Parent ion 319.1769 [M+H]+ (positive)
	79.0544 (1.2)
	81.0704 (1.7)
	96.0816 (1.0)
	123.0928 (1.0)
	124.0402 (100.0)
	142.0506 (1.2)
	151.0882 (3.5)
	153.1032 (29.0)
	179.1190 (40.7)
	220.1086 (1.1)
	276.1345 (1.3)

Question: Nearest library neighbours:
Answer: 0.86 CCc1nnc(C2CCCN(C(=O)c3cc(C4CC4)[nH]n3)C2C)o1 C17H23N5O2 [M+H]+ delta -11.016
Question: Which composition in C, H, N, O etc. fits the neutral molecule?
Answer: C16H22N4O3
Question: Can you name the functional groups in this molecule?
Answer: amide; piperidine
Question: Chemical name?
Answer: (2S,3S)-3-(5-ethyl-1,3,4-oxadiazol-2-yl)-1-(5-ethyl-1,3-oxazole-4-carbonyl)-2-methylpiperidine
Question: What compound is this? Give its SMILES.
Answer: CCc1nnc(C2CCCN(C(=O)c3ncoc3CC)C2C)o1
Question: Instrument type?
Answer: Bruker timsTOF Pro 2
Question: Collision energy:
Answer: 40 eV
Question: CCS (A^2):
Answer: 173.9
